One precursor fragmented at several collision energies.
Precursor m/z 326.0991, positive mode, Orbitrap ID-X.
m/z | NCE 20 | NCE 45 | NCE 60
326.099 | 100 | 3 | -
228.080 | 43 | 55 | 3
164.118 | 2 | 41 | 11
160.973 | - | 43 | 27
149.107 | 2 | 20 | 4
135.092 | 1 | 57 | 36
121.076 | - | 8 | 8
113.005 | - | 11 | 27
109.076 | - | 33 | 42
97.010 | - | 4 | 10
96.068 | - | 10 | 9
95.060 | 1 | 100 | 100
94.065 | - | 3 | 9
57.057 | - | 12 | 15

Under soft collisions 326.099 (C14H20N3O2S2+) leads; under hard collisions 95.060 (C5H7N2+) leads.
State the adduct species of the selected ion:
[M+H]+
Determine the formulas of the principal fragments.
228.080 C9H14N3O2S+; 164.118 C9H14N3+; 160.973 C5H5O2S2+; 149.107 C9H13N2+; 135.092 C8H11N2+; 109.076 C6H9N2+; 95.060 C5H7N2+; 57.057 C3H7N+
Empirical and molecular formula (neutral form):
C14H19N3O2S2
In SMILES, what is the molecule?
c1(S(=O)(=O)N2CCCC(c3ccn(C)n3)C2)ccc(C)s1
